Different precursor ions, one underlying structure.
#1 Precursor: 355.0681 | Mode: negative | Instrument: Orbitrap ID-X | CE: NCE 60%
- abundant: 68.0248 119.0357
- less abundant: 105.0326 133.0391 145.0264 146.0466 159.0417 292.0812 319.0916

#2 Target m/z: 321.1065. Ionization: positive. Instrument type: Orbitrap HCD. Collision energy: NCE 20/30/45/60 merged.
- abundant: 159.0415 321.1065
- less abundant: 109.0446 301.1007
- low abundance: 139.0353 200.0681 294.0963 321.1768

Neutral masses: 320.0987 from 355.0681 as [M+Cl]-, 320.0992 from 321.1065 as [M+H]+.
{"formula": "C14H11F3N6", "fragments": "from the [M+H]+ precursor, 301.1007 C14H11F2N6+, 159.0415 C6H3N6+, 109.0446 C7H6F+", "smiles": "FC(F)(F)c1cccc(CNc2cc(-n3cncn3)ncn2)c1"}
